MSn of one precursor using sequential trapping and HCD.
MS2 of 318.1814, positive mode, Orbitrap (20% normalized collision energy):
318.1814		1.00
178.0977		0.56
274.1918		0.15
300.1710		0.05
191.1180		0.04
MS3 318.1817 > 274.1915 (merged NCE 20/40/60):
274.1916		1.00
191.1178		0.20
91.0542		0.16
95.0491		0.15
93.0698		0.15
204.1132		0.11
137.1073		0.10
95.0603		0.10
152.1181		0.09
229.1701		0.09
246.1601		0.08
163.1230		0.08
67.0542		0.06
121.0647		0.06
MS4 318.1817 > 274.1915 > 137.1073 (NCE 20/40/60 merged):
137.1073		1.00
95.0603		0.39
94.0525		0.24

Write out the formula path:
C17H24N3O3+ -(CO2)-> C16H24N3O+ -(C8H11NO)-> C8H13N2+
Q: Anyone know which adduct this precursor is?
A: [M+H]+
Q: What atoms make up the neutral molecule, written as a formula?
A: C17H23N3O3
Q: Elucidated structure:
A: CC(C)Cc1ncc(NC(=O)C2(C(=O)O)CC3(CCC3)C2)cn1
